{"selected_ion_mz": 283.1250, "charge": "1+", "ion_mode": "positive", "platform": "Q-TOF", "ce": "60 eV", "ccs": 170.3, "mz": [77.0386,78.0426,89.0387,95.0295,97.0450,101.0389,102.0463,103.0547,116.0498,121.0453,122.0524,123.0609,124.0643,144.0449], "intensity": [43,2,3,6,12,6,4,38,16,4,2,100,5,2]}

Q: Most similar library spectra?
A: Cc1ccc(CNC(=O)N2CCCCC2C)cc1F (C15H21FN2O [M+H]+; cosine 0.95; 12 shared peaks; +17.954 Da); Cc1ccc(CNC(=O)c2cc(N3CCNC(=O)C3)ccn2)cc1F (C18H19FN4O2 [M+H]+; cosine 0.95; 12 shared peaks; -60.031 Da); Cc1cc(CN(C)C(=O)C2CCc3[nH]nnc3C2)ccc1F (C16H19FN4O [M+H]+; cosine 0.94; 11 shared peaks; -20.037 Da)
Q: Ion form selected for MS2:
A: [M+H]+
Q: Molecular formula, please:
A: C17H15FN2O
Q: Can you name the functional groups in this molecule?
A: amide; benzene ring; indole; aryl fluoride
Q: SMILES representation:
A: Cc1cc(CNC(=O)c2ccc3cc[nH]c3c2)ccc1F
Q: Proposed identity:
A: N-[(4-fluoro-3-methylphenyl)methyl]-1H-indole-6-carboxamide
